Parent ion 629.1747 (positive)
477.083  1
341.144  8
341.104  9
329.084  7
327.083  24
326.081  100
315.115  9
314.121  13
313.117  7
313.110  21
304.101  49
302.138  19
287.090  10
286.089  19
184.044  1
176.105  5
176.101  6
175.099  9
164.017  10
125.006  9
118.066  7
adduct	[2M+Na]+
formula	C16H17NO3S
smiles	Cc1cscc1C(=O)NC(c1ccccc1)C(C)C(=O)O
instrument	Bruker timsTOF Pro 2
collision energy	20/40/60 eV combined
ccs	245.7
